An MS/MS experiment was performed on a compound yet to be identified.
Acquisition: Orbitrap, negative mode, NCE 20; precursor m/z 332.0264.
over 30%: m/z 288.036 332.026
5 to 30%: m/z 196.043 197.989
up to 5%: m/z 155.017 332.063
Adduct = [M-H]-
Neutral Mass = 333.0341
Precursor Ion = C12H14NO6S2-
Fragments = 288.036 C11H14NO4S2-, 197.989 C4H8NO4S2-, 196.043 C9H10NO2S-
Neutral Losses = CO2 (carbon dioxide) to 288.036
Formula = C12H15NO6S2
Rdbe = 6
Groups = carboxylic acid, sulfonamide, benzene ring
Smiles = Cc1cc(C(=O)O)ccc1S(=O)(=O)N1CCS(=O)(=O)CC1
